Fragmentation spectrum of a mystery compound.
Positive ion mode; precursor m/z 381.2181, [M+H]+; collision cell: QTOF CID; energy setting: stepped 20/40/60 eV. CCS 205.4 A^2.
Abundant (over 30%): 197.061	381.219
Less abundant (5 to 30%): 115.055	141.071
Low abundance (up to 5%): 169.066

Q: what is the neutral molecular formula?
C23H28N2O3
Record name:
1-[(oxan-4-yl)methyl]-4-(4-phenoxybenzoyl)piperazine
Q: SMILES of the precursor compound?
O=C(c1ccc(Oc2ccccc2)cc1)N1CCN(CC2CCOCC2)CC1
